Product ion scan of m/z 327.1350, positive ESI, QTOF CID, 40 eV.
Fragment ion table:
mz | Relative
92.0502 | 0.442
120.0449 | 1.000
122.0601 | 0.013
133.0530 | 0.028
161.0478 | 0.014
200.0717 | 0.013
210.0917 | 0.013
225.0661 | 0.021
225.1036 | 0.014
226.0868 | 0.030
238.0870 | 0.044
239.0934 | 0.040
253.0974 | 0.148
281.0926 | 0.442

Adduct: [M+H]+
Formula: C18H18N2O4
Smiles: CCOC(=O)c1ccc2c(c1)N(C(=O)c1cncc(C)c1)CCO2
